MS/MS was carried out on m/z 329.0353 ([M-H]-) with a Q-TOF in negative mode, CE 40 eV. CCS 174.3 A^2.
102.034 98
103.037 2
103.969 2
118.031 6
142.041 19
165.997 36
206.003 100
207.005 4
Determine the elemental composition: C14H10N4O4S
Structure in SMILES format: Cc1occc1-c1nnc(NS(=O)(=O)c2cccc(C#N)c2)o1
